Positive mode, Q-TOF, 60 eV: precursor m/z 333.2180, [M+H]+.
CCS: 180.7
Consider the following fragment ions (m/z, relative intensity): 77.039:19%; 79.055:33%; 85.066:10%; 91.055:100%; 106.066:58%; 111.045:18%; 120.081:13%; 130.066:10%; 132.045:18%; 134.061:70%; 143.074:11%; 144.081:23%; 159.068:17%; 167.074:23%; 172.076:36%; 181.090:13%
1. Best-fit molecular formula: C19H28N2O3
2. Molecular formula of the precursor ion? C19H29N2O3+
3. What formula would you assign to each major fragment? 134.061 C8H8NO+; 106.066 C7H8N+; 91.055 C7H7+
4. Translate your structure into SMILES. O=C(Nc1cccc(CN2CCC(CO)CC2)c1)C1CCCOC1
